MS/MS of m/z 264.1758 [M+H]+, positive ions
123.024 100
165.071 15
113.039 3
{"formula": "C16H22FNO", "precursor_ion": "C16H23FNO+", "fragments": "165.071 C10H10FO+, 123.024 C7H4FO+", "class": "Carbonyl compounds", "smiles": "CC1CCN(CCCC(=O)c2ccc(F)cc2)CC1", "name": "Melperone", "instrument": "Orbitrap ID-X", "collision_energy": "NCE 60"}
